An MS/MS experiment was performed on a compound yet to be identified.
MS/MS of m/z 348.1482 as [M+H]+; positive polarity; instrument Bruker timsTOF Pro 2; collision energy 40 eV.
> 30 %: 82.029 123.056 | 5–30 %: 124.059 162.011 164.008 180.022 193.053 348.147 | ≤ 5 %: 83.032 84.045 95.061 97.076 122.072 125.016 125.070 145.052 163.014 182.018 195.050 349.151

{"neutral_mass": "347.1401", "precursor_ion": "C18H23ClN3O2+", "fragments": "162.011 C9H5ClN+; 123.056 C6H7N2O+; 82.029 C4H4NO+", "formula": "C18H22ClN3O2", "rdbe": "9", "groups": "amide, benzene ring, morpholine, pyrazole, aryl chloride", "name": "2-(2-chlorophenyl)-4-(1,5-dimethyl-1H-pyrazole-4-carbonyl)-5,5-dimethylmorpholine", "smiles": "c1(Cl)ccccc1C1CN(C(=O)c2cnn(C)c2C)C(C)(C)CO1"}
